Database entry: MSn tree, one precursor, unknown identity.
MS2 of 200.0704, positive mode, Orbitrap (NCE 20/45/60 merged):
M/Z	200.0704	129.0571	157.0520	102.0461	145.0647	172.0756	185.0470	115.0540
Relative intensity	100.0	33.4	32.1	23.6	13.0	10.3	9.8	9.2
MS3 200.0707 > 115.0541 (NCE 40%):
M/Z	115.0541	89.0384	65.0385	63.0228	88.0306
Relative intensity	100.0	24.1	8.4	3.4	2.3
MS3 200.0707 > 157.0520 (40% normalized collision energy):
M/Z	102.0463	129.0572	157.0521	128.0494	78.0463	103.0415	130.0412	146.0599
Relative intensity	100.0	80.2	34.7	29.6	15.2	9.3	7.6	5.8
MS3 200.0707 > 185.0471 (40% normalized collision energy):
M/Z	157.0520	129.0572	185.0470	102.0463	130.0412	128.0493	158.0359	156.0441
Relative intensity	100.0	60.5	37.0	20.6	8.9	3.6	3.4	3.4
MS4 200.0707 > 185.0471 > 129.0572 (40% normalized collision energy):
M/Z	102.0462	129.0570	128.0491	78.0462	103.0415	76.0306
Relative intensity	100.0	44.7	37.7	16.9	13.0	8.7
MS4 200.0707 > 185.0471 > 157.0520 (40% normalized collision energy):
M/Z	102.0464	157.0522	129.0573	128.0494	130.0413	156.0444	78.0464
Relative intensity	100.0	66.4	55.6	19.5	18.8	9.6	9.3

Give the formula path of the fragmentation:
C12H10NO2+ -(C2H3O)-> C10H7NO+
C12H10NO2+ -(CH3)-> C11H7NO2+ -(C2O2)-> C9H7N+
C12H10NO2+ -(CH3)-> C11H7NO2+ -(CO)-> C10H7NO+
1. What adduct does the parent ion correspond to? [M+H-H2O]+
2. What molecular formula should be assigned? C12H11NO3
3. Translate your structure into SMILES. COc1cccc(-c2c[nH]cc2C(=O)O)c1
